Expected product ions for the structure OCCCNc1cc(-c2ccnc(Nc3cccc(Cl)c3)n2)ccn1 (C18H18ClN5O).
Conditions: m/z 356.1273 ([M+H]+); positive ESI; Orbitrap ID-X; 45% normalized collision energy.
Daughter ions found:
310.085|100
338.116|43
298.085|30
356.127|17
296.070|13
309.078|6
281.059|5
246.090|4
308.070|2
